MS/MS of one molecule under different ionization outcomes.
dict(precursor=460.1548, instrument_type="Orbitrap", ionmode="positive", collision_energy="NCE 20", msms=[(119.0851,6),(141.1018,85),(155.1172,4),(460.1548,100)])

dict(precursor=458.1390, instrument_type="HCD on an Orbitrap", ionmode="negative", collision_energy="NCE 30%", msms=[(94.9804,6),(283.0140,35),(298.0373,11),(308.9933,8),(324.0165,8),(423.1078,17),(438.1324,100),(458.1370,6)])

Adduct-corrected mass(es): 459.1475 from 460.1548 as [M+H]+; 459.1463 from 458.1390 as [M-H]-.
Question: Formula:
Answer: C22H23ClFN5O3
Question: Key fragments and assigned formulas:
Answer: from the [M+H]+ precursor, 141.1018 C7H13N2O+
Question: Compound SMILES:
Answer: COc1cc2ncnc(Nc3cccc(Cl)c3F)c2cc1OC(=O)N1CCN(C)CC1C
